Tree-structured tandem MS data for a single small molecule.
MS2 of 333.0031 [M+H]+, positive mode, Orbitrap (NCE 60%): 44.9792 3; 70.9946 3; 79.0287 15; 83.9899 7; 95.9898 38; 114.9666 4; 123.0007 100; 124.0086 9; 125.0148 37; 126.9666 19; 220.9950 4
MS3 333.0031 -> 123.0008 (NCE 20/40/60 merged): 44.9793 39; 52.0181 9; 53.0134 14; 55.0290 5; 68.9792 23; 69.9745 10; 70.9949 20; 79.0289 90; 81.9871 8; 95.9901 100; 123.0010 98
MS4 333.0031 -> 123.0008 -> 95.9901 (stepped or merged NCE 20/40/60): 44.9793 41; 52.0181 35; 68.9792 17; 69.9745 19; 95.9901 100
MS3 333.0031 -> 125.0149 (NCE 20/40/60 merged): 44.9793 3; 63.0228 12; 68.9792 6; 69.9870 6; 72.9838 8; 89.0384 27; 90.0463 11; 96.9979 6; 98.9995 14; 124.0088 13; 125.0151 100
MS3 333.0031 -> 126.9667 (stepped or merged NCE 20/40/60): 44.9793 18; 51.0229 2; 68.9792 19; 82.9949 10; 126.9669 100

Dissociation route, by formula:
C14H10ClN4S2+ -(C7H4N4S2)-> C7H6Cl+
Which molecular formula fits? C14H9ClN4S2. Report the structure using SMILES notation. Clc1ccc(Cc2nnc3sc(-c4cccs4)nn23)cc1.
